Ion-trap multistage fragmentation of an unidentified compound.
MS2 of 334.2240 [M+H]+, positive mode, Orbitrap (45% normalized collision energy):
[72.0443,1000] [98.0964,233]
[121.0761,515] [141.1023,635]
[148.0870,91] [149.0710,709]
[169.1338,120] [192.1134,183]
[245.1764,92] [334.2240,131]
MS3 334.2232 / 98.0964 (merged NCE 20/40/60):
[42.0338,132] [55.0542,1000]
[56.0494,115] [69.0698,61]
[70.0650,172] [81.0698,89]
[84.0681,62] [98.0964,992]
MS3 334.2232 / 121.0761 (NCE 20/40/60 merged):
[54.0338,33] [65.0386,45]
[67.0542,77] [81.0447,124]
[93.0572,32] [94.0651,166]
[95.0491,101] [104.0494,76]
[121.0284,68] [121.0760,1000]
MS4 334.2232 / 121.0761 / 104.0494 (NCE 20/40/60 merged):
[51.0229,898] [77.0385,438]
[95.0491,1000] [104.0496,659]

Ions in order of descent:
C17H28N5O2+, minus C11H16N4O2 gives C6H12N+
C17H28N5O2+, minus C10H19N3O2 gives C7H9N2+, minus H3N gives C7H6N+
Formula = C17H27N5O2
Smiles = CN(C)C(=O)N1CCN(C(=O)C2CCn3cncc3C2)C(C)(C)C1
